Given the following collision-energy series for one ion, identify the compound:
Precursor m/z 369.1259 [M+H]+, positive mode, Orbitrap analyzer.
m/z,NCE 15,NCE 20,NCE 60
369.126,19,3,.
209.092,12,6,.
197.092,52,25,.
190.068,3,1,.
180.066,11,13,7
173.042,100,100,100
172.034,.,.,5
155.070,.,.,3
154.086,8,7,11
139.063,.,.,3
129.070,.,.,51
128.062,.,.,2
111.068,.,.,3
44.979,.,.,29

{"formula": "C20H20N2O3S", "smiles": "c1ccc(CNC(=O)Nc2cc(OC)cc(OC)c2)c(-c2ccsc2)c1"}
